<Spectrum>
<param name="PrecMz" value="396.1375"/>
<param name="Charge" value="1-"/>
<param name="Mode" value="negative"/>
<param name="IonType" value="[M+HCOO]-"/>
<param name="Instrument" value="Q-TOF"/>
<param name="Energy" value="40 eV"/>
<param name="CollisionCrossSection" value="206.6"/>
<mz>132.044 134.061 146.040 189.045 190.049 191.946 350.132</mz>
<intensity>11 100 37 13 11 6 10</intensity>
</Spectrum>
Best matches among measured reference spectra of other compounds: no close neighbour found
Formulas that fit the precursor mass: C20H18FN3O2 (+2.8 ppm), C14H20F3N3O4 (-3.7 ppm), C11H24ClF2N3O5 (+5.8 ppm), C12H25ClF3N3OS (+9.7 ppm); 66 CHNOPSFCl formulas within 10 ppm
Deduce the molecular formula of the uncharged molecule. C20H18FN3O2
Parent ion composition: C21H19FN3O4-
Major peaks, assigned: 350.132 C20H17FN3O2-, 146.040 C9H5FN-, 134.061 C8H8NO-, 132.044 C8H6NO-
Please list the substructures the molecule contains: amide, phenol, aniline nitrogen, benzene ring, pyridine, piperazine, aryl fluoride
Structure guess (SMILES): N1(C(=O)c2cnc3ccc(F)cc3c2)CCN(c2ccccc2O)CC1
